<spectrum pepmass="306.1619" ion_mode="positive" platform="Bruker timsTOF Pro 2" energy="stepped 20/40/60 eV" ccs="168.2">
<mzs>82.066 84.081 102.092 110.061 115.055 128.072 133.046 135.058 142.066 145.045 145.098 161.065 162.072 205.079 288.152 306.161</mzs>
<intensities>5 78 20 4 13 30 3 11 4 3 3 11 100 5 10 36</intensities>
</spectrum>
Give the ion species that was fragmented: [M+H]+. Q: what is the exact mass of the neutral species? 305.1540. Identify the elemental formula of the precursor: C16H21FN3O2+. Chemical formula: C16H20FN3O2. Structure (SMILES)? CC1(O)CCN(C(=O)NCCc2c[nH]c3cc(F)ccc23)C1.
